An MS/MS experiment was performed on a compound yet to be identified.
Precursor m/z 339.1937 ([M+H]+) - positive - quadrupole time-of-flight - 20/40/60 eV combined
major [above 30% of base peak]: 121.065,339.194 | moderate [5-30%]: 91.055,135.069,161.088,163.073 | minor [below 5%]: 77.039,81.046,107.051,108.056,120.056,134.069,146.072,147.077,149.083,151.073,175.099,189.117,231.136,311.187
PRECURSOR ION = C18H23N6O+
FORMULA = C18H22N6O
RDBE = 11
SMILES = COc1ccc(CC2CCCCN2c2ncnc3c2nnn3C)cc1
NAME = 2-[(4-methoxyphenyl)methyl]-1-{3-methyl-3H-[1,2,3]triazolo[4,5-d]pyrimidin-7-yl}piperidine
